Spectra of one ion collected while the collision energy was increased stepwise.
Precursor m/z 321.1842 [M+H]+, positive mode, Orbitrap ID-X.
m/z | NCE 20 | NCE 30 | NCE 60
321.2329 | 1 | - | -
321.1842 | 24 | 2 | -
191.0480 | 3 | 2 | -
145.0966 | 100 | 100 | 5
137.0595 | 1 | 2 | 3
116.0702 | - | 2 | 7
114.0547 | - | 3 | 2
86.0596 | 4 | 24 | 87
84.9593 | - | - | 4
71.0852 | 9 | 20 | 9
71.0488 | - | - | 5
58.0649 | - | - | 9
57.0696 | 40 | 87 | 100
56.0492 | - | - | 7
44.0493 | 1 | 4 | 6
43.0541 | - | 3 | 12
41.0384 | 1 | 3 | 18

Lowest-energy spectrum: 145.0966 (C6H13N2O2+) on top. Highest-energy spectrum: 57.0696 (C4H9+) on top.
Annotate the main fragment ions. 145.0966 C6H13N2O2+; 86.0596 C4H8NO+; 71.0852 C5H11+; 57.0696 C4H9+; 43.0541 C3H7+; 41.0384 C3H5+
Suggest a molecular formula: C14H28N2O4S
What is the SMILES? CNC(=O)C1CN(S(=O)(=O)CC(C(C)C)C(C)C)CCO1
